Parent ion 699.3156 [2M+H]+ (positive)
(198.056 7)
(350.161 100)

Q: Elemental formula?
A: C19H19N5O2
Q: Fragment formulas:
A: 350.161 C19H20N5O2+, 198.056 C12H8NO2+
Q: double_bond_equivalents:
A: 13
Q: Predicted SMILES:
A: CCc1nnc2n1CCN(C(=O)c1ccnc(Oc3ccccc3)c1)C2
Q: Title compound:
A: 4-{3-ethyl-5H,6H,7H,8H-[1,2,4]triazolo[4,3-a]pyrazine-7-carbonyl}-2-phenoxypyridine
Q: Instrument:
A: Bruker timsTOF Pro 2
Q: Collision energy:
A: 20/40/60 eV combined
Q: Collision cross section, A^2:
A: 256.1
